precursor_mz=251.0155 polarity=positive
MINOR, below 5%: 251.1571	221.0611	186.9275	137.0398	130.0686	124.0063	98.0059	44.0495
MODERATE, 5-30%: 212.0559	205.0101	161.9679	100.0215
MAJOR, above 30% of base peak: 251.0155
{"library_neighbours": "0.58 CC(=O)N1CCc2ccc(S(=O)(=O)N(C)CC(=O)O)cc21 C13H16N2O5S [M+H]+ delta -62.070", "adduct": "[M+H]+", "candidate_formulas": "C7H10N2O4S2 (+0.1 ppm), C12H4F2O4 (+1.8 ppm), C9H9Cl2FN2O (+2.5 ppm), C9H5F3O5 (-2.7 ppm), C7H14Cl2FO2P (-4.1 ppm); 17 CHNOPSFCl formulas within 5 ppm", "formula": "C7H10N2O4S2", "fragments": "205.0101 C6H9N2O2S2+, 161.9679 C4H4NO2S2+, 100.0215 C4H6NS+, 44.0495 C2H6N+", "neutral_losses": "CH2O2 (formic acid (or H2O + CO)) to 205.0101", "smiles": "O=S(=O)(c1cnc(C)s1)N(C)CC(=O)O", "instrument": "Orbitrap ID-X", "collision_energy": "NCE 20%"}
